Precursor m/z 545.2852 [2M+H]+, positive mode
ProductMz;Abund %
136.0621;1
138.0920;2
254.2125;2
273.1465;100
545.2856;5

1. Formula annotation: C13H16N6O
2. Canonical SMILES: O=C1CCC(Nc2nccn3cnnc23)C2(CCC2)N1
3. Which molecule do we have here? 9-({[1,2,4]triazolo[4,3-a]pyrazin-8-yl}amino)-5-azaspiro[3.5]nonan-6-one
4. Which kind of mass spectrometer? Bruker timsTOF Pro 2
5. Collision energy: 20 eV
6. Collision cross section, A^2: 224.3
